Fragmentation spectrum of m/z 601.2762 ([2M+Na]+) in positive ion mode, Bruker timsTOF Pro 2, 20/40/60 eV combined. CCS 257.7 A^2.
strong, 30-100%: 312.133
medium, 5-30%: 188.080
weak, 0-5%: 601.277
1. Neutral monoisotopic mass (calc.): 289.1426
2. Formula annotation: C15H19N3O3
3. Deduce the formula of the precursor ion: C30H38N6NaO6+
4. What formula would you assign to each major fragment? 312.133 C15H19N3NaO3+; 188.080 C8H11N3NaO+
5. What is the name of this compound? rac-(1R,2R,4S,5S)-4-{4H,5H,6H,7H-pyrazolo[1,5-a]pyridine-2-amido}bicyclo[3.1.0]hexane-2-carboxylic acid
6. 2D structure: O=C(NC1CC(C(=O)O)C2CC12)c1cc2n(n1)CCCC2
